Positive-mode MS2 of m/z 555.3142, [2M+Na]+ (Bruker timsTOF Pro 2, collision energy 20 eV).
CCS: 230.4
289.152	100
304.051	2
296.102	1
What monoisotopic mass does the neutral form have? 266.1630. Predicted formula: C14H22N2O3.
